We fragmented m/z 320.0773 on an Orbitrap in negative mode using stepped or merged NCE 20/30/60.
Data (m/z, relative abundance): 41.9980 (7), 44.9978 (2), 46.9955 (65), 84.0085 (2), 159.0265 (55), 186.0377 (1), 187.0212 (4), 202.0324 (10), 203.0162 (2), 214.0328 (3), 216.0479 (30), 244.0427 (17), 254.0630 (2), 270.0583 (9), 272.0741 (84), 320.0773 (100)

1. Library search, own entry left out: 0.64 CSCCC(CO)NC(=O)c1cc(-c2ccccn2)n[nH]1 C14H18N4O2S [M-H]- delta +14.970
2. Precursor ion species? [M-H]-
3. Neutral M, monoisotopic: 321.0857
4. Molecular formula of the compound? C16H19NO2S2
5. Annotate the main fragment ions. 272.0741 C15H14NO2S-; 159.0265 C10H7S-; 46.9955 CH3S-
6. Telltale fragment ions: 41.9980 = cyanate
7. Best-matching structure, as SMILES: CSCCC(O)CNC(=O)c1ccc(-c2ccsc2)cc1
